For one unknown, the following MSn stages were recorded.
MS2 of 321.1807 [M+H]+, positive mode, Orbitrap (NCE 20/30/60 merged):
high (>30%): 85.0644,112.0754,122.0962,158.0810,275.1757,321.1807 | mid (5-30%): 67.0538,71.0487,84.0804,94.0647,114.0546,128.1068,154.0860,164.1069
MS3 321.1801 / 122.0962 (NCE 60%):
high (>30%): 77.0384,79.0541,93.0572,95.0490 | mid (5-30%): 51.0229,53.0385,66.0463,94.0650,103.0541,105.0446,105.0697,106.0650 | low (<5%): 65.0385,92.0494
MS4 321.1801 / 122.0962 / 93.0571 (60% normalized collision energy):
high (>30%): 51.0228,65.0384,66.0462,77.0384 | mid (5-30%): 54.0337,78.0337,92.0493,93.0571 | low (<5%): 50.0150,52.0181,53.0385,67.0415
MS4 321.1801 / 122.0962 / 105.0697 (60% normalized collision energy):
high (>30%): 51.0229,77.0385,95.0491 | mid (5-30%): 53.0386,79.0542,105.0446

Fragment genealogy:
C17H25N2O4+, minus C9H13NO4 gives C8H12N+, minus C2H5 gives C6H7N+
C17H25N2O4+, minus C9H13NO4 gives C8H12N+, minus H3N gives C8H9+
Which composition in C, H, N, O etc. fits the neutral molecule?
C17H24N2O4
Candidate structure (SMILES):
CCc1ccccc1NC(=O)CC(NCC1CCCO1)C(=O)O
